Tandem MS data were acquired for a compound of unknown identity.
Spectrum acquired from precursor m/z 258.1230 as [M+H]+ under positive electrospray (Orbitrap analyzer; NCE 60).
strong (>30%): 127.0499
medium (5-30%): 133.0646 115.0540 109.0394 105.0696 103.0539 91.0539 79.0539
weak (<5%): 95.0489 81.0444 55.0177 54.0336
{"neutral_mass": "257.1164", "diagnostic_ions": "91.0539 = benzyl/tropylium", "formula": "C14H15N3O2", "rdbe": "9", "smiles": "Cn1cnc(C(=O)NC2c3ccccc3CC2O)c1"}
